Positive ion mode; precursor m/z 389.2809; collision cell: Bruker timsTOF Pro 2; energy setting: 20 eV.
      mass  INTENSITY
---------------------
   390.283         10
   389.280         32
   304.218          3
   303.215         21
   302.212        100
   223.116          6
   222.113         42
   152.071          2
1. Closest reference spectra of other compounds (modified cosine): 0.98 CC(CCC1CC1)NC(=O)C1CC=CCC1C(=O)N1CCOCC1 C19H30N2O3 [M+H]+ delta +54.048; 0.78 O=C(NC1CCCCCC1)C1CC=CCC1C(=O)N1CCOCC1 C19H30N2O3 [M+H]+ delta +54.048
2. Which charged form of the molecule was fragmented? [M+H]+
3. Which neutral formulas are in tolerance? C23H36N2O3 (+2.7 ppm), C18H37ClN6O (+4.9 ppm), C15H35F3N6O2 (-9.6 ppm); 22 CHNOPSFCl formulas within 10 ppm
4. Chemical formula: C23H36N2O3
5. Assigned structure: O=C(NC1CCC2(CCCCC2)CC1)C1CC=CCC1C(=O)N1CCOCC1
